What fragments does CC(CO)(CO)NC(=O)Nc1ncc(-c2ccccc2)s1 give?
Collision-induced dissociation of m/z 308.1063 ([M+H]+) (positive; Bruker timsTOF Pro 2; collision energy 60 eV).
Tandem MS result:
mass=91.0548 i=1.00; mass=93.0708 i=0.12; mass=106.0659 i=0.10; mass=117.0578 i=0.11; mass=118.0651 i=0.07; mass=120.0813 i=0.18; mass=123.0270 i=0.11; mass=134.0184 i=0.10
mass=135.0271 i=0.47; mass=150.0379 i=0.15; mass=177.0487 i=0.25 ion=C9H9N2S+; mass=203.0278 i=0.05 ion=C10H7N2OS+
Collision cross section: 171.9
